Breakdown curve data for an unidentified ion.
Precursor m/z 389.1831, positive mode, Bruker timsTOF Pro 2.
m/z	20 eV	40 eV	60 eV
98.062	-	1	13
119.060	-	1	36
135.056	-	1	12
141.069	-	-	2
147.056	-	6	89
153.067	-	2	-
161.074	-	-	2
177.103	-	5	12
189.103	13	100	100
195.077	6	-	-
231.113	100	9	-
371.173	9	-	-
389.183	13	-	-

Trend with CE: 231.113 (C13H15N2O2+) dominant early, 189.103 (C11H13N2O+) dominant late.
1. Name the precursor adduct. [M+H]+
2. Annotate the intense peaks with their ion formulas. 231.113 C13H15N2O2+, 189.103 C11H13N2O+, 177.103 C10H13N2O+, 147.056 C8H7N2O+, 135.056 C7H7N2O+, 119.060 C7H7N2+, 98.062 C5H8NO+
3. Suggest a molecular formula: C19H24N4O5
4. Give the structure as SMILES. CCCn1c(=O)n(CCC(=O)N2CCNC(=O)C2CC(=O)O)c2ccccc21
